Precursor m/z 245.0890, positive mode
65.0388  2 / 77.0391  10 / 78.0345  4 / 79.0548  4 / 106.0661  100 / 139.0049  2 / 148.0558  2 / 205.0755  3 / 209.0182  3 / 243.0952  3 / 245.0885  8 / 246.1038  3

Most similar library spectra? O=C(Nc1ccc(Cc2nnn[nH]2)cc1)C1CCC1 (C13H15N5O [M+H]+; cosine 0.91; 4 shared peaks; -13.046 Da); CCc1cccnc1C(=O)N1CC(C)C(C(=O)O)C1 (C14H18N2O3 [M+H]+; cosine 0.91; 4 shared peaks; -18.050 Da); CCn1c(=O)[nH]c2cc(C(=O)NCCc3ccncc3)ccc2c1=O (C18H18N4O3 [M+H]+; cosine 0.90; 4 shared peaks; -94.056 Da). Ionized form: [M+H-H2O]+. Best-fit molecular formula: C14H12F2N2O. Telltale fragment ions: 77.0391 = phenyl. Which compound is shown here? 2,4-difluoro-N-[(3-methylpyridin-2-yl)methyl]benzamide. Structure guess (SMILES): Cc1cccnc1CNC(=O)c1ccc(F)cc1F. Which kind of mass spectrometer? Bruker timsTOF Pro 2. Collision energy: 20/40/60 eV combined. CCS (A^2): 147.2.
